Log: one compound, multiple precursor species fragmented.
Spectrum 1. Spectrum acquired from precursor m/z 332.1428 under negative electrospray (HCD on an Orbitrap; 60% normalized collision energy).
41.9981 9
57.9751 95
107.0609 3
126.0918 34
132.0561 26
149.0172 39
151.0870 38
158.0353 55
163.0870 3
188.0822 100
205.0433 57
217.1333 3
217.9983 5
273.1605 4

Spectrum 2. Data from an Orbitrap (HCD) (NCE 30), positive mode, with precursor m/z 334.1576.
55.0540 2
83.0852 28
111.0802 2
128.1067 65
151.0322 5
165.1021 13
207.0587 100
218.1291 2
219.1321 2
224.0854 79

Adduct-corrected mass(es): 333.1501 from 332.1428 as [M-H]-, 333.1503 from 334.1576 as [M+H]+.
Q: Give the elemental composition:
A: C17H23N3O2S
Q: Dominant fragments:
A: from the [M-H]- precursor, 205.0433 C10H9N2OS-, 151.0870 C8H11N2O-, 149.0172 C7H5N2S-, 126.0918 C7H12NO-, 57.9751 CNS-
Q: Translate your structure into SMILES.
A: CCC(=O)Nc1cccc(NC(=S)NC(=O)C2CCCCC2)c1
